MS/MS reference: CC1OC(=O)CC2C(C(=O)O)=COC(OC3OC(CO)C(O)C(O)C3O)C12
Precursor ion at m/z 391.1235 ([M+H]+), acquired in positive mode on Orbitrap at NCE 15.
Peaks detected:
145.0497 ... 2 [C6H9O4+]
151.0392 ... 2 [C8H7O3+]
211.0606 ... 71 [C10H11O5+]
229.0711 ... 100 [C10H13O6+]
